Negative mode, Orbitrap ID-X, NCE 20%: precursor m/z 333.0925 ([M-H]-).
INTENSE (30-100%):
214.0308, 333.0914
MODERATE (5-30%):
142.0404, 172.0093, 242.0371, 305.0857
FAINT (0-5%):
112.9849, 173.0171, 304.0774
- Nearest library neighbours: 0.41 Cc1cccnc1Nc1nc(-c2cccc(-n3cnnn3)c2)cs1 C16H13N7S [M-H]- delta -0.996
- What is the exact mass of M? 334.1001
- Top-ranked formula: C17H14N6S
- Can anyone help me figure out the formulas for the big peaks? 242.0371 C10H6N6S-, 172.0093 C9H4N2S-
- Rings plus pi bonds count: 14
- Which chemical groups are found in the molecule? benzene ring; thiazole
- Compound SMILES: c1ccc(CNc2nc(-c3cccc(-n4cnnn4)c3)cs2)cc1
